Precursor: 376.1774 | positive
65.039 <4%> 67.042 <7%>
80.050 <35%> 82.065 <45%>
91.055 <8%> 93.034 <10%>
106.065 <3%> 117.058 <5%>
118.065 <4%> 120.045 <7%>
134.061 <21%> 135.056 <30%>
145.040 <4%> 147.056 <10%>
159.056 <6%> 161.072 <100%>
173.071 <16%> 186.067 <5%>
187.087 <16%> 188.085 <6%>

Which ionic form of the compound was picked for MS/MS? [M+H]+. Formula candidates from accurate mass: C21H21N5O2 (+1.6 ppm), C14H31Cl2N3O4 (+2.6 ppm), C15H31F2NO3S2 (-3.2 ppm), C12H28Cl2FN7O (-4.0 ppm), C16H29F4NS2 (+6.3 ppm); 72 CHNOPSFCl formulas within 10 ppm. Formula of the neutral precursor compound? C21H21N5O2. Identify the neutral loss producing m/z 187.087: C10H11N3O. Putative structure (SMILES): Cc1ccc(-c2noc(CN3CCN(c4nc5ccccc5o4)CC3)n2)cc1. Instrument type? Bruker timsTOF Pro 2. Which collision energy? 60 eV. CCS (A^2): 190.9.
